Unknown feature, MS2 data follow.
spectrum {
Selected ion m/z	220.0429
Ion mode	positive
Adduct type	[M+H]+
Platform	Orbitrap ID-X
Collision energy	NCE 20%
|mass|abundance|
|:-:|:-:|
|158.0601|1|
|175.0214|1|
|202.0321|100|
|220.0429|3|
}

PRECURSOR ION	C11H10NO2S+
FRAGMENTS	202.0321 C11H8NOS+
FORMULA	C11H9NO2S
GROUPS	carboxylic acid, benzene ring, thiazole
NAME	5-benzyl-1,3-thiazole-4-carboxylic acid
SMILES	O=C(O)c1ncsc1Cc1ccccc1
